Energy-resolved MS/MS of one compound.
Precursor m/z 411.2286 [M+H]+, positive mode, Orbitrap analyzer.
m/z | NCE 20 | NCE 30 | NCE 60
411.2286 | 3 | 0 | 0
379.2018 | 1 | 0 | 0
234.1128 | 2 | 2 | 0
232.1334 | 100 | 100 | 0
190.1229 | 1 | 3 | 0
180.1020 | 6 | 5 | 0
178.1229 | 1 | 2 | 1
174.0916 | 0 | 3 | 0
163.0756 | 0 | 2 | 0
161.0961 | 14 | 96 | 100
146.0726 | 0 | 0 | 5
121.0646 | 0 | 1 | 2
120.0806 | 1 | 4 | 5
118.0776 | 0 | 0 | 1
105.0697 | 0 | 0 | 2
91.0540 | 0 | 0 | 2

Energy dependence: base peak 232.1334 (C14H18NO2+) at low CE -> 161.0961 (C11H13O+) at high CE.
Exercise: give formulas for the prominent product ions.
232.1334 C14H18NO2+; 161.0961 C11H13O+
Which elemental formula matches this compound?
C24H30N2O4
What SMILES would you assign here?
c1(C(=O)NCCC(=O)NC(Cc2ccccc2)C(=O)OC)ccc(C(C)(C)C)cc1
